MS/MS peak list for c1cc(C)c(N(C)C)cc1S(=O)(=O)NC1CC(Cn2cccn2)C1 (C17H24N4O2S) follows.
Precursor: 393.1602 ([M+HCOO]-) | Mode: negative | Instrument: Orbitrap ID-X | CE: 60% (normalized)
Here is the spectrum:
**major (above 30% of base peak)** 63.9619; 64.9698; 198.0587; 239.0853
**moderate (5-30%)** 44.9977; 67.0296; 105.9963; 175.1234; 182.0275; 223.0540; 224.0618
**minor (below 5%)** 134.0971; 175.0872; 184.0433; 191.0278; 206.0511
